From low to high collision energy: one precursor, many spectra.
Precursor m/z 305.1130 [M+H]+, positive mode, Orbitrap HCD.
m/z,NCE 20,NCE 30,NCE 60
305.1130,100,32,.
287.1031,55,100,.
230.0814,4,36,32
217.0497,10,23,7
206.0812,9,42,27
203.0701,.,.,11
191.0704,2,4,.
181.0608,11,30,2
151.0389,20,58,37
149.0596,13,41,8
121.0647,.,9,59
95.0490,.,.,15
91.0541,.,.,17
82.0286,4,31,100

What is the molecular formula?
C15H16N2O5
Which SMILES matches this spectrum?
COc1ccc(C(C)=O)c(Oc2cc(=O)n(C)c(=O)n2C)c1
